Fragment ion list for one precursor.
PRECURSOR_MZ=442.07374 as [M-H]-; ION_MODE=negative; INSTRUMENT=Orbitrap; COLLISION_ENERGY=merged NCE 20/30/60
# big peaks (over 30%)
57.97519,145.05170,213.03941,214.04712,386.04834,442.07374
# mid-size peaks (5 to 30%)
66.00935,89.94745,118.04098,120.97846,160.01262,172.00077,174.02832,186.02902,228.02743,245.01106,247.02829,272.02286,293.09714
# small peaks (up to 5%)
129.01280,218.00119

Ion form [M-H]-; neutral M computed as 442.07374 + 1.0073 = 443.0810.
Q: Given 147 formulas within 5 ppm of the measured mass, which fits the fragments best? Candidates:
C16H16F3N7OS2 +0.1 ppm, 100%
C12H22ClN7O5S2 -0.5 ppm, 95%
C14H18F4N5O3PS +1.4 ppm, 96%
C16H16F3N7OS2 explains the most fragment signal, so it is taken as the formula (+0.1 ppm, 11 rings plus double bonds).
Reading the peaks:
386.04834 C13H11F3N7S2-, loss of C3H4O
228.02743 C8H10N3OS2-, loss of C8H5F3N4
213.03941 C8H4F3N4-, loss of C8H11N3OS2
172.00077 C5H6N3S2-, loss of C11H9F3N4O
145.05170 C7H5N4-, loss of C9H10F3N3OS2
Substructures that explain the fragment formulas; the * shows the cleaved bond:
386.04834 *N(c1nnc(Sc2nn3c(C(F)(F)F)nnc3c(C)c2C)s1)C1CC1
228.02743 *Sc1nnc(N(C(=O)CC)C2CC2)s1
213.03941 *c1nn2c(C(F)(F)F)nnc2c(C)c1C
172.00077 *Sc1nnc(N(*)C2CC2)s1
Solution: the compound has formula C16H16F3N7OS2 and SMILES c1(C)c(C)c(Sc2nnc(N(C(=O)CC)C3CC3)s2)nn2c(C(F)(F)F)nnc12.
